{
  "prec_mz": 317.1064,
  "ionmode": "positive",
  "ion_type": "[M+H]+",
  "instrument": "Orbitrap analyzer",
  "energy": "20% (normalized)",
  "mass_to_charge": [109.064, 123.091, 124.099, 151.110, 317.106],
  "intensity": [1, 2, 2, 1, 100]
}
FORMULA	C15H16N4O2S
PRECURSOR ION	C15H17N4O2S+
SMILES	CCn1cnc2c1CN(S(=O)(=O)c1ccc(C#N)cc1)CC2
NAME	4-({3-ETHYL-3H,4H,5H,6H,7H-IMIDAZO[4,5-C]PYRIDIN-5-YL}SULFONYL)BENZONITRILE
